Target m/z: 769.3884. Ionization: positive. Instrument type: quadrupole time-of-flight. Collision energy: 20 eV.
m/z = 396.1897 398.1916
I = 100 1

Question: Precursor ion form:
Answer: [2M+Na]+
Question: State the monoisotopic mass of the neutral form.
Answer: 373.2002
Question: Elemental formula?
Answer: C20H27N3O4
Question: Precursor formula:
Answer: C40H54N6NaO8+
Question: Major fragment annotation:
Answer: 396.1897 C20H27N3NaO4+
